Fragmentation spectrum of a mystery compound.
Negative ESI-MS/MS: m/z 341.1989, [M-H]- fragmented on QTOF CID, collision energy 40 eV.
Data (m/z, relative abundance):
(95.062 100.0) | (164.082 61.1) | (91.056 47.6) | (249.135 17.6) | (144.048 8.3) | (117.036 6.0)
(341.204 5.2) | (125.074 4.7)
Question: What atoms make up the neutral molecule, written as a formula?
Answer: C19H26N4O2
Question: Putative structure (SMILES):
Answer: Cc1cc(C(=O)NC(Cc2ccccc2)CN2CCOCC2)n(C)n1
